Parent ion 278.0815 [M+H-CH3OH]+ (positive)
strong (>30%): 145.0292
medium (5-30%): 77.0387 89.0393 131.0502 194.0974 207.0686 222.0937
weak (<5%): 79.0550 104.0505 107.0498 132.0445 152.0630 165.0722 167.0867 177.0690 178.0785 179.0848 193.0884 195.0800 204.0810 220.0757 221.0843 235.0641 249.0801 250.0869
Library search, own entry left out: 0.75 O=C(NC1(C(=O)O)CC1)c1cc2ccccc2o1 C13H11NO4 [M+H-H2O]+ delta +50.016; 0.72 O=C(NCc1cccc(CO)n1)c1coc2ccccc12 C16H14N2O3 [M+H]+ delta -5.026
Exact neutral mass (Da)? 309.1001
Give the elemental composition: C18H15NO4
Formula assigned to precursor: C17H12NO3+
Key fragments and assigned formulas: 145.0292 C9H5O2+; 131.0502 C9H7O+; 89.0393 C7H5+
Which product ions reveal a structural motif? 77.0387 = phenyl
Double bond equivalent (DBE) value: 12
Tentative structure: COC(=O)c1ccc(C)c(NC(=O)c2cc3ccccc3o2)c1
Instrument: Bruker timsTOF Pro 2
Energy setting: 40 eV
Collision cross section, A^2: 164.4
